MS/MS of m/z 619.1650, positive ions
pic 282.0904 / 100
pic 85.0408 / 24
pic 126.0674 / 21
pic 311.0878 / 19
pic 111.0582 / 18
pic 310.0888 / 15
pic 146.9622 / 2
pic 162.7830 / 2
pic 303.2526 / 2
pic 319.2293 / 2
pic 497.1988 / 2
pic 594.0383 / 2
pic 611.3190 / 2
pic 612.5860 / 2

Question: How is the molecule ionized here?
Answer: [2M+H]+
Question: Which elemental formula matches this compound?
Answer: C13H15N3O4S
Question: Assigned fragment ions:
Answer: 282.0904 C12H16N3O3S+, 126.0674 C5H8N3O+, 85.0408 C3H5N2O+
Question: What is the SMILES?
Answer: O=C1NCC2CN(S(=O)(=O)c3ccccc3)CCN2C1=O
Question: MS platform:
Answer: Bruker timsTOF Pro 2
Question: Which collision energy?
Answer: 60 eV
Question: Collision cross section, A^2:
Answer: 288.0
